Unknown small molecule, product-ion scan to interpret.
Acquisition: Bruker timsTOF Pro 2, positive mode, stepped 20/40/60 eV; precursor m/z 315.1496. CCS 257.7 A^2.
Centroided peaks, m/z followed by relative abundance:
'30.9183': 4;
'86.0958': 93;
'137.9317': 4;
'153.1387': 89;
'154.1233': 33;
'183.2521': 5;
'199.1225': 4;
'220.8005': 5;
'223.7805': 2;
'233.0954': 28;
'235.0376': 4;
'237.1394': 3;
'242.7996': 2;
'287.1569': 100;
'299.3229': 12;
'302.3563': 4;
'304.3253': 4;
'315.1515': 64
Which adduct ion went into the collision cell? [M+H]+
What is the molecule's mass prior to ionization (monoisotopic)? 314.1413
Best-matching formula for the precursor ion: C13H23N4O3S+
Suggest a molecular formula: C13H22N4O3S
Report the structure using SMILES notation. CCCN1CCN(S(=O)(=O)c2cnn(C)c2)C(C)(C)C1=O
